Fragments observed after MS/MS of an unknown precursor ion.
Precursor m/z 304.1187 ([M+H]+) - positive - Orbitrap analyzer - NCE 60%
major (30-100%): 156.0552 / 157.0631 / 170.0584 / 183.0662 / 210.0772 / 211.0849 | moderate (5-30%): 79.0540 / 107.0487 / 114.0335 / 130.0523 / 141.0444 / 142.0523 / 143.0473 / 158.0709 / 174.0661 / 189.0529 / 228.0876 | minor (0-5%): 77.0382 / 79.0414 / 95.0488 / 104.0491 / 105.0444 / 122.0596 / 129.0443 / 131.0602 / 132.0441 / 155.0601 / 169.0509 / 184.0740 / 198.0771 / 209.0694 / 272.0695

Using [M+H]+, the arithmetic 304.1187 - 1.0073 gives 303.1114 Da for M.
Formula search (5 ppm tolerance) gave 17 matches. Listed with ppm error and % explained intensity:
C13H18FNO6 -1.3 ppm, 57%
C9H14F5N5O -1.4 ppm, 66%
C17H13N5O -1.9 ppm, 98%
C9H15ClFN9 -2.9 ppm, 73%
C11H18ClF4N3 -3.7 ppm, 60%
The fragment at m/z 95.0488 argues against C9H15ClFN9, since only C17H13N5O gives a fit, namely C6H7O+.
Fragments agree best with C17H13N5O, which has 14 rings plus double bonds and a -1.9 ppm error.
Interpreting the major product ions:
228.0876 C11H10N5O+, loss of C6H4
211.0849 C11H9N5+, loss of C6H5O
210.0772 C11H8N5+, loss of C6H6O
209.0694 C11H7N5+, loss of C6H7O
107.0487 C7H7O+, loss of C10H7N5
79.0540 C6H7+, loss of C11H7N5O
Possible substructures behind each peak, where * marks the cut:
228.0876 *OCc1nc2nccc(-c3cccnc3)n2n1
211.0849 *Cc1nc2nccc(-c3cccnc3)n2n1
210.0772 *Cc1nc2nccc(-c3cccnc3)n2n1
209.0694 *Cc1nc2nccc(-c3cccnc3)n2n1
Compound: c1ccc(OCc2nc3nccc(-c4cccnc4)n3n2)cc1; Formula: C17H13N5O
